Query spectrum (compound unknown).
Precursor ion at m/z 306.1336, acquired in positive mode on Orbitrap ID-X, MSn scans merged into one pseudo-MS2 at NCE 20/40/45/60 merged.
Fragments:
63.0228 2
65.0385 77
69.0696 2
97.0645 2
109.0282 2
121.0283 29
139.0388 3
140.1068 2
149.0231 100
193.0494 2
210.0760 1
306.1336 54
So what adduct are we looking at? [M+H]+
Elemental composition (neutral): C16H19NO5
What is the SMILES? O=C(c1ccc2c(c1)OCO2)N1CCOC2(CCOCC2)C1
